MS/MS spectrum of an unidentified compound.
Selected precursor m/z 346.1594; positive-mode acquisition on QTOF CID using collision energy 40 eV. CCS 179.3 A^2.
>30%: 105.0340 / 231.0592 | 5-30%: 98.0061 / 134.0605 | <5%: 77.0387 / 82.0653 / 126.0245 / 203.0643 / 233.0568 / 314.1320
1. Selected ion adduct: [M+H]+
2. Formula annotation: C18H23N3O2S
3. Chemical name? N-({4-[(4-methoxypiperidin-1-yl)methyl]-1,3-thiazol-2-yl}methyl)benzamide
4. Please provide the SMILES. COC1CCN(Cc2csc(CNC(=O)c3ccccc3)n2)CC1
